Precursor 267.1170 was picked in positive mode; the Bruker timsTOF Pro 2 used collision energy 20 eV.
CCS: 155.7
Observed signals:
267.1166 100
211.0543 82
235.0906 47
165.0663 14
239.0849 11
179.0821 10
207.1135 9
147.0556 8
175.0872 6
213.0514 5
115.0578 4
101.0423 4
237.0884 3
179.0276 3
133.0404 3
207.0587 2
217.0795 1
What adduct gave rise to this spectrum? [M+H]+
Characteristic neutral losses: CH4O (methanol) to 235.0906
Molecular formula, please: C13H18N2O2S
Report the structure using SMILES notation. CCC1CN(c2ncccc2C(=O)OC)CCS1
